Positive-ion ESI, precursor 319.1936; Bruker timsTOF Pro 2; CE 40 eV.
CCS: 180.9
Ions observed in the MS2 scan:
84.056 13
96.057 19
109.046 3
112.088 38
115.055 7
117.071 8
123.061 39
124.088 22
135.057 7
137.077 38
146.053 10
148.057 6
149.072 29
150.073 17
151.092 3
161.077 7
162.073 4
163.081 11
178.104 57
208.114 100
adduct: [M+H]+
neutral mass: 318.1856
precursor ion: C17H24FN4O+
fragments: 208.114 C12H15FNO+; 178.104 C11H13FN+; 163.081 C10H10FN+; 150.073 C9H9FN+; 137.077 C9H10F+; 123.061 C8H8F+; 112.088 C5H10N3+; 84.056 C3H6N3+
formula: C17H23FN4O
rdbe: 8
groups: tertiary amine; benzene ring; morpholine; aryl fluoride
smiles: CCn1nnc(C)c1CN1CCOC(c2ccc(F)c(C)c2)C1
